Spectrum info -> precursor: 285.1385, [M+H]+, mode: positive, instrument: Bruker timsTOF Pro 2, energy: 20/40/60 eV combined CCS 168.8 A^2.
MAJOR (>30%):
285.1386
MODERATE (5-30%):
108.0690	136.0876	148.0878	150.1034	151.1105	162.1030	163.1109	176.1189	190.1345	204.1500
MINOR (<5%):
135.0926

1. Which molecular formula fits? C12H20N4O2S
2. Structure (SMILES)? Cc1cc(N2CCC(CS(N)(=O)=O)CC2)nc(C)n1
3. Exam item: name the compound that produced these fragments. [1-(2,6-dimethylpyrimidin-4-yl)piperidin-4-yl]methanesulfonamide
